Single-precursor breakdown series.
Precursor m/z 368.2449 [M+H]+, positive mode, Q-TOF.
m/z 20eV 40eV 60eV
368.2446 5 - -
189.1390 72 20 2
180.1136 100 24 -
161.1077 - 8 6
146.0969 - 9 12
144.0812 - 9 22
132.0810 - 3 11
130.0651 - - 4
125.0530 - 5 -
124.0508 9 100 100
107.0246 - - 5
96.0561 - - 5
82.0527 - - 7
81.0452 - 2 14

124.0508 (C5H6N3O+) becomes the base peak at high energy, while 180.1136 (C9H14N3O+) holds that role at low energy.
1. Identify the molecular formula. C21H29N5O
2. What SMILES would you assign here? C(C)C(C)n1ncc(NC(=O)N2CCCN3c4ccccc4CC3C2)c1C
